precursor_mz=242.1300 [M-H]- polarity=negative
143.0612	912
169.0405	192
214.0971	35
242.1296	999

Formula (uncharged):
C14H17N3O
Product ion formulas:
214.0971 C12H12N3O-; 169.0405 C10H5N2O-; 143.0612 C9H7N2-
Notes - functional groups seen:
urea; benzene ring; pyridine
What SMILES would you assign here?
N(C(=O)N(CC)CC)c1cnc2ccccc2c1
MS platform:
Bruker timsTOF Pro 2
CE:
20 eV
Collision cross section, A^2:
159.2
